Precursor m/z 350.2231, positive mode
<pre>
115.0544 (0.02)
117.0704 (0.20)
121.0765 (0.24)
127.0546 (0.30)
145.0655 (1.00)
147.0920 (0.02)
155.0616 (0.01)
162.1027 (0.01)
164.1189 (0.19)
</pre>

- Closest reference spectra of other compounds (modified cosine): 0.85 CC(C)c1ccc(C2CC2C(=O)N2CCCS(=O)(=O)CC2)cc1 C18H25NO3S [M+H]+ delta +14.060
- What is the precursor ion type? [M+H]+
- Best-fit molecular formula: C22H27N3O
- Structure, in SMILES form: CC(C)c1ccc(C2CC2C(=O)N2CCN(c3ccccn3)CC2)cc1
- So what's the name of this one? 1-{2-[4-(propan-2-yl)phenyl]cyclopropanecarbonyl}-4-(pyridin-2-yl)piperazine
- Instrument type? Bruker timsTOF Pro 2
- Energy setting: 40 eV
- CCS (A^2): 188.7
